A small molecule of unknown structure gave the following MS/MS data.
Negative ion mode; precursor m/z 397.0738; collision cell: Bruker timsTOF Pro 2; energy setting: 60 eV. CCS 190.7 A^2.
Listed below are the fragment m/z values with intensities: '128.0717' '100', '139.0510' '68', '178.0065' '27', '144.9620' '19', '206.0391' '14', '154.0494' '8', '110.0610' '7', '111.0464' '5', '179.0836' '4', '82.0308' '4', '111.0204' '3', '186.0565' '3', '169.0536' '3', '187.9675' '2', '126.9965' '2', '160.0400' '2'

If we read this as [M-H]-, the neutral should be 397.0738 + 1.0073 = 398.0811 Da.
Entry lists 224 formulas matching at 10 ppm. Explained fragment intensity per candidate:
C14H15FN6O5S +0.5 ppm, 100%
C15H19N4O5PS -0.8 ppm, 100%
C16H19ClN4O4S -1.2 ppm, 100%
C18H20Cl2N2O4 +2.7 ppm, 100%
Candidate C18H20Cl2N2O4 preferred (+2.7 ppm, RDBE 9); candidates such as C14H15FN6O5S achieve the same coverage only with more heteroatom kinds.
Fragment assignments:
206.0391 C11H9ClNO-, loss of C7H10ClNO3
178.0065 C9H5ClNO-, loss of C9H14ClNO3
154.0494 C7H8NO3-, loss of C11H11Cl2NO
144.9620 C6H3Cl2-, loss of C12H16N2O4
139.0510 C6H7N2O2-, loss of C12H12Cl2O2
128.0717 C6H10NO2-, loss of C12H9Cl2NO2
111.0464 C6H7O2-, loss of C12H12Cl2N2O2
110.0610 C6H8NO-, loss of C12H11Cl2NO3
82.0308 C4H4NO-, loss of C14H15Cl2NO3
Structure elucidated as O=C(O)C1CCC(NC(=O)C2CCCN2C(=O)c2cc(Cl)cc(Cl)c2)C1; its formula is C18H20Cl2N2O4.
